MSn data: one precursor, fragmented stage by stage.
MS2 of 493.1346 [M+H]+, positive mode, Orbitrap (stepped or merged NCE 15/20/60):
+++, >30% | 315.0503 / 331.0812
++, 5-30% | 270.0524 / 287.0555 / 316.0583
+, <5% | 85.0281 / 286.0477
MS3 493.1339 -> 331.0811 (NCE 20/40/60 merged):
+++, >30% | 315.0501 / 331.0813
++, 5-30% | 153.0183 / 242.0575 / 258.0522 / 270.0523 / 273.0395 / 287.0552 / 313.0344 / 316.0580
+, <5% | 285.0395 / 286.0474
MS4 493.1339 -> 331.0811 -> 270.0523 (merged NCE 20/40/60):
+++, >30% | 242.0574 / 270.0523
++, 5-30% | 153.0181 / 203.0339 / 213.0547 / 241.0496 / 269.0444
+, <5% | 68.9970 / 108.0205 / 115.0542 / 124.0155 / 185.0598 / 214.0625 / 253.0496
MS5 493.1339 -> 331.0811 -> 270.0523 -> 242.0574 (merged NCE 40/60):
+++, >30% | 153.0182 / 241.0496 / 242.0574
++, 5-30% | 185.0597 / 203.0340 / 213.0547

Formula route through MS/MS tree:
C23H25O12+ -(C6H10O5)-> C17H15O7+ -(C2H5O2)-> C15H10O5+ -(CO)-> C14H10O4+
Question: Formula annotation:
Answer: C23H24O12
Question: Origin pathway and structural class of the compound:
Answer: Shikimates and Phenylpropanoids; Flavonoids; Flavones
Question: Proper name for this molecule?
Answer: Tricin 5-glucoside
Question: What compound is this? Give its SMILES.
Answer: COc1cc(-c2cc(=O)c3c(OC4OC(CO)C(O)C(O)C4O)cc(O)cc3o2)cc(OC)c1O
Question: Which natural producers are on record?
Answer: Oryza sativa, Vellozia lilacina and others
